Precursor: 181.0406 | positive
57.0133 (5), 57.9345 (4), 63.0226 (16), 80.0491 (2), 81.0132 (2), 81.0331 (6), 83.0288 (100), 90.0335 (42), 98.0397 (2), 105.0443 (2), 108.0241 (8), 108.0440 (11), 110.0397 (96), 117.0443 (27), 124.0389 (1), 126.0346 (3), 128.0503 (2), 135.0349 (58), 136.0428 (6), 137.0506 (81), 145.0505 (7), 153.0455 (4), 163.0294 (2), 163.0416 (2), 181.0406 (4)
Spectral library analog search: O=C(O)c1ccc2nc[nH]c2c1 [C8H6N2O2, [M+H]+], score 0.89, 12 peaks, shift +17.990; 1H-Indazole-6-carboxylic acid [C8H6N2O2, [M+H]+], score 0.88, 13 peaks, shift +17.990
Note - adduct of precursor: [M+H]+
Which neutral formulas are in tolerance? C8H5FN2O2 (-1.0 ppm), C9H9O2P (-3.8 ppm), C10H9ClO (-4.8 ppm)
Provide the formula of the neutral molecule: C8H5FN2O2
Q: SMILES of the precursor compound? O=C(O)c1cc2nc[nH]c2cc1F
Exam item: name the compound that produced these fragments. 5-fluoro-1H-1,3-benzodiazole-6-carboxylic acid
Instrument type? Orbitrap ID-X
Energy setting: NCE 60%
